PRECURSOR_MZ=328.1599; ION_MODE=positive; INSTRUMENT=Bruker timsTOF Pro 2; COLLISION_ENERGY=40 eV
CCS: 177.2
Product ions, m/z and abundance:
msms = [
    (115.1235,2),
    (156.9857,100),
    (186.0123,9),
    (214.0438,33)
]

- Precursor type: [M+H]+
- what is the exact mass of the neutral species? 327.1514
- Which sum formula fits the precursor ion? C16H24ClFN3O+
- For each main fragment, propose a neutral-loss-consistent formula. 214.0438 C10H10ClFNO+; 186.0123 C8H6ClFNO+; 156.9857 C7H3ClFO+
- What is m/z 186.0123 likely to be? C8H6ClFNO+
- Neutral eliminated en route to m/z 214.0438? C6H14N2
- Give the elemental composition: C16H23ClFN3O
- How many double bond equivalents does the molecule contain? 6
- Functional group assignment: amide; tertiary amine; benzene ring; piperazine; aryl fluoride; aryl chloride
- Enter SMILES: C1CN(CC)CCN1CCCNC(=O)c1cc(Cl)ccc1F
- Name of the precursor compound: 5-chloro-N-[3-(4-ethylpiperazin-1-yl)propyl]-2-fluorobenzamide
